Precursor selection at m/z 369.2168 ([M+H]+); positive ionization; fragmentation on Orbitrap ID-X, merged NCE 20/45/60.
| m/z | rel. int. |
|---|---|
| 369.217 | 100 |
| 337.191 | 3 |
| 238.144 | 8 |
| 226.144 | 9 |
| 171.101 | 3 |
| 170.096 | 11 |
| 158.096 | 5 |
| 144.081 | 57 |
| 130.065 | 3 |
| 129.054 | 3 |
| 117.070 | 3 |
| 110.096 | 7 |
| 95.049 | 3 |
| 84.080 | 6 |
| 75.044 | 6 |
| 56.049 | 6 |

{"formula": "C22H28N2O3", "fragments": "238.144 C13H20NO3+; 226.144 C12H20NO3+; 170.096 C12H12N+; 144.081 C10H10N+; 110.096 C7H12N+", "diagnostic_ions": "130.065 = indolylmethyl (quinolinium); 84.080 = tetrahydropyridinium (piperidine type)", "class": "Corynanthean-type alkaloids", "np_class": "Alkaloids; Tryptophan alkaloids; Corynanthe type", "name": "Hirsutine", "smiles": "CCC1CN2CCc3c([nH]c4ccccc34)C2CC1C(=COC)C(=O)OC", "reported_from": "Uncaria rhynchophylla, Uncaria callophylla, Mitragyna speciosa, Uncaria sinensis and others"}
